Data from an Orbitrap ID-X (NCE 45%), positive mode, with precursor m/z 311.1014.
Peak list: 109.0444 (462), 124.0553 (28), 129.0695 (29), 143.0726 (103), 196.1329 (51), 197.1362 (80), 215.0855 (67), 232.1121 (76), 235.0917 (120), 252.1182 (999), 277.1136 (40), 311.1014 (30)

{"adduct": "[M+H]+", "neutral_mass": "310.0940", "formula": "C18H15FN2S", "fragments": "252.1182 C17H15FN+; 235.0917 C17H12F+; 232.1121 C17H14N+; 143.0726 C10H9N+; 109.0444 C7H6F+", "smiles": "Fc1ccc(C2NC(=S)NC3=C2CCc2ccccc23)cc1"}
